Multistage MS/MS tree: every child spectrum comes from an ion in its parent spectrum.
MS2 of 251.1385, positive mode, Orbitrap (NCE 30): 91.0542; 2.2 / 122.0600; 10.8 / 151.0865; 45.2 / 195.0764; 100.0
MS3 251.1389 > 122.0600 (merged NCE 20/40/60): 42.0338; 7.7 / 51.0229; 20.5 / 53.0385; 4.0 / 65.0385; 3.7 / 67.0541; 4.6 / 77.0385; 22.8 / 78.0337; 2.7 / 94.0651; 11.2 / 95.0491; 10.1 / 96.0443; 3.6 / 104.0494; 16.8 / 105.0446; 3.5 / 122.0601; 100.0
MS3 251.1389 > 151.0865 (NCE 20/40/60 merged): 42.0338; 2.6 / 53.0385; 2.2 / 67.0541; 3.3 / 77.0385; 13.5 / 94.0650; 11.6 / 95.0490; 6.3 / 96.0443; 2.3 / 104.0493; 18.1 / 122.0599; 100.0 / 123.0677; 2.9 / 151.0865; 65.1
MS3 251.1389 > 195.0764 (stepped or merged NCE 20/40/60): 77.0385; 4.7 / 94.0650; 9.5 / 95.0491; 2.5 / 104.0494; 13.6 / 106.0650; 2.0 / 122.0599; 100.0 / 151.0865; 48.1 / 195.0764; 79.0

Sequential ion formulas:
C13H19N2O3+ -(C6H11NO2)-> C7H8NO+
C13H19N2O3+ -(C5H8O2)-> C8H11N2O+
C13H19N2O3+ -(C4H8)-> C9H11N2O3+
Question: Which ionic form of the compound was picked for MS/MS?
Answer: [M+H]+
Question: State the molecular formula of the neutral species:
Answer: C13H18N2O3
Question: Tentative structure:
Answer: CC(C)(C)OC(=O)N1CCc2[nH]c(=O)ccc2C1
Question: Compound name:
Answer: tert-Butyl 2-oxo-1,2,7,8-tetrahydro-1,6-naphthyridine-6(5H)-carboxylate
